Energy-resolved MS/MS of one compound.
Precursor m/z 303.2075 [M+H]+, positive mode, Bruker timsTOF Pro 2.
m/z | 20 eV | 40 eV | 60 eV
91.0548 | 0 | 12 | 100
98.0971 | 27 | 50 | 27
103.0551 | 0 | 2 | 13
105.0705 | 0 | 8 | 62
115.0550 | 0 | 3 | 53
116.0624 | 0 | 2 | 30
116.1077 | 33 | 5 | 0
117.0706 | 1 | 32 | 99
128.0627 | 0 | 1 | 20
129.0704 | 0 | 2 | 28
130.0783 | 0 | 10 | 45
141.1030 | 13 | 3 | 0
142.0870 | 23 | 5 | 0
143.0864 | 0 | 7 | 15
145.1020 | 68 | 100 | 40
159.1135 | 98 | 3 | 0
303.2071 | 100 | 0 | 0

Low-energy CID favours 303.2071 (C18H27N2O2+), whereas high-energy CID favours 91.0548 (C7H7+).
FRAGMENTS: 159.1135 C7H15N2O2+; 145.1020 C11H13+; 143.0864 C11H11+; 142.0870 C7H12NO2+; 141.1030 C7H13N2O+; 130.0783 C10H10+; 129.0704 C10H9+; 128.0627 C10H8+
FORMULA: C18H26N2O2
SMILES: c1ccc2c(c1)C(NC(=O)N1CCC(C(C)O)C1)CCCC2
